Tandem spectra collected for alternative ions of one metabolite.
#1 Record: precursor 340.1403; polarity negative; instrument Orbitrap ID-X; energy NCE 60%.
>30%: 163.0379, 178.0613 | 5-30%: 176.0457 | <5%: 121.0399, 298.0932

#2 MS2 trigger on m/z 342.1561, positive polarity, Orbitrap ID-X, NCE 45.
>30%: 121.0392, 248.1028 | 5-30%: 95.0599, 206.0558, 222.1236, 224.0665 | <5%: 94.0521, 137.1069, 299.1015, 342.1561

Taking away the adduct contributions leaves 341.1476 from 340.1403 as [M-H]-, 341.1488 from 342.1561 as [M+H]+.
- Identify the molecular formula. C17H19N5O3
- Write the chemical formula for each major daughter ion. from the [M-H]- precursor, 178.0613 C8H8N3O2-; 176.0457 C8H6N3O2-
- Tentative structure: n1(CCC)c(C(=O)Nc2cccnc2)cc2c(=O)n(C)c(=O)n(C)c21
